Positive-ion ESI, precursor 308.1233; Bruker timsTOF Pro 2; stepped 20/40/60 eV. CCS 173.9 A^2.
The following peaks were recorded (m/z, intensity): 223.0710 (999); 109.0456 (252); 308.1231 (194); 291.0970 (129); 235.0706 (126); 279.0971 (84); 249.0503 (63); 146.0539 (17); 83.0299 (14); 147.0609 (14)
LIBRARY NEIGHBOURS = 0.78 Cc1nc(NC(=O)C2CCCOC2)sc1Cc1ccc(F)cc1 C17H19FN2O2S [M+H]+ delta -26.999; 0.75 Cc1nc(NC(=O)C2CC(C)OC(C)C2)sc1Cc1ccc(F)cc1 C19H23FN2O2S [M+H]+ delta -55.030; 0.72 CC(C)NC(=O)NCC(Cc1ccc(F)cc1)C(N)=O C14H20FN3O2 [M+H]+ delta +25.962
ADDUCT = [M+H]+
FORMULA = C15H18FN3OS
PRECURSOR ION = C15H19FN3OS+
FRAGMENTS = 291.0970 C15H16FN2OS+, 279.0971 C14H16FN2OS+, 235.0706 C12H12FN2S+, 223.0710 C11H12FN2S+, 109.0456 C7H6F+
SMILES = Cc1nc(NC(=O)C(C)CN)sc1Cc1ccc(F)cc1
